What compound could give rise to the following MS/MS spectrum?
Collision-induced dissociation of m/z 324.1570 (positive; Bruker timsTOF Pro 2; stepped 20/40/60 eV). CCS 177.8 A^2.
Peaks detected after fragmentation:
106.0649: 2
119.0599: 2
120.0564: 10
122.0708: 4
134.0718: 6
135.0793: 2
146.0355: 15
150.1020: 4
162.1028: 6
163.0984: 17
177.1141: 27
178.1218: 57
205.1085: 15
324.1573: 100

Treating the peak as [M+H]+ leaves a neutral of 324.1570 - 1.0073 = 323.1497 Da.
Mass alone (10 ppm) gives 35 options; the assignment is C16H17N7O, error +0.8 ppm, RDBE 12.
Fragment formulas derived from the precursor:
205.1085 C10H13N4O+, loss of C6H5N3
177.1141 C9H13N4+, loss of C7H5N3O
163.0984 C8H11N4+, loss of C8H7N3O
146.0355 C7H4N3O+, loss of C9H14N4
120.0564 C6H6N3+, loss of C10H12N4O
Pretty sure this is 6-{imidazo[1,2-a]pyrimidine-2-carbonyl}-N,N-dimethyl-5H,6H,7H,8H-pyrido[4,3-c]pyridazin-3-amine, C16H17N7O, SMILES c1(C(=O)N2CCc3nnc(N(C)C)cc3C2)cn2cccnc2n1.
Heads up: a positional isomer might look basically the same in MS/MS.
